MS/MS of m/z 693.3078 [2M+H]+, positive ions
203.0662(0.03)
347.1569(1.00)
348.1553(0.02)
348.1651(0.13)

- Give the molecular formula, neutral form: C16H21F3N2O3
- Instrument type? Bruker timsTOF Pro 2
- Energy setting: 20 eV
- Collision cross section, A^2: 250.0
